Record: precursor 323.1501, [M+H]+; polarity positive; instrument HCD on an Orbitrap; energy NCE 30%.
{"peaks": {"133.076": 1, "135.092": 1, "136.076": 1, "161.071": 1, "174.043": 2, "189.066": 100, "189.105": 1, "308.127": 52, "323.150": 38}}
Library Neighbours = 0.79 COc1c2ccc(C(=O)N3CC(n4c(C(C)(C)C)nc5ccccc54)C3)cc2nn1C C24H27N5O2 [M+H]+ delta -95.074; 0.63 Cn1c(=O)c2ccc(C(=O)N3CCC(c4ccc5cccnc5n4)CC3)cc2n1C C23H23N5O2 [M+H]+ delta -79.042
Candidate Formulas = C18H18N4O2 (-0.5 ppm), C15H27FO2S2 (-2.6 ppm), C15H19FN4O3 (-4.0 ppm); 21 CHNOPSFCl formulas within 5 ppm
Formula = C18H18N4O2
Fragments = 308.127 C17H16N4O2+; 189.066 C10H9N2O2+
Smiles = COc1c2ccc(C(=O)N3CCCc4cnccc43)cc2nn1C
